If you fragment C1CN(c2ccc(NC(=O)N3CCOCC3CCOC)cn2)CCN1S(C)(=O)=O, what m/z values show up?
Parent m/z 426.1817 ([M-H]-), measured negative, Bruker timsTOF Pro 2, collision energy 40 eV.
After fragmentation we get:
# HIGH (> 30 %)
281.072, 255.093, 160.052, 120.013
# MID (5–30 %)
426.181, 203.094, 177.115, 112.077, 82.066, 78.986
# LOW (≤ 5 %)
134.073, 122.028
